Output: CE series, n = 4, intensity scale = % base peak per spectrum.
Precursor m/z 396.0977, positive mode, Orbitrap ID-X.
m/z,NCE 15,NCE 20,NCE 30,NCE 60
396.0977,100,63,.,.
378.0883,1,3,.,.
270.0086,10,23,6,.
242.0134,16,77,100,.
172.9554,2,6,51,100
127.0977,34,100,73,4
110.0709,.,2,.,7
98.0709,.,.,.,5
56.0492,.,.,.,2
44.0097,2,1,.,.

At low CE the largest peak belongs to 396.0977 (C17H20Cl2N5O2+); by high CE, 172.9554 (C7H3Cl2O+) is largest.
{"adduct": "[M+H]+", "formula": "C17H19Cl2N5O2", "smiles": "Cc1nnc(CNC(=O)C2CCCN2C(=O)c2cc(Cl)ccc2Cl)n1C"}
